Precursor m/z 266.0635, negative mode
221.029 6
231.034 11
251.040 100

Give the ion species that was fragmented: [M-H]-. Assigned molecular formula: C13H11F2NO3. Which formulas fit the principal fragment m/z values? 251.040 C12H7F2NO3-; 231.034 C12H6FNO3-; 221.029 C11H5F2NO2-. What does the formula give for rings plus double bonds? 8. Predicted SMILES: COC(=O)c1c[nH]c(-c2ccc(F)cc2F)c1OC. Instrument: Orbitrap ID-X. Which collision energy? NCE 30%.
